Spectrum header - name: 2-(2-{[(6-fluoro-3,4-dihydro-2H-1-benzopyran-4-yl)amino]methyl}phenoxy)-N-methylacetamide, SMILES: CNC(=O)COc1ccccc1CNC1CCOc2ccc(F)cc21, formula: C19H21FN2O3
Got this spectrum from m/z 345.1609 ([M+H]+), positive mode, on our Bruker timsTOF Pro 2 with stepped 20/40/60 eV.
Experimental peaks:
[77.040, 0.07], [103.055, 0.36], [107.050, 0.06], [123.061, 0.40], [133.046, 0.02], [151.056, 1.00], [178.087, 0.50], [195.113, 0.25], [345.162, 0.08]
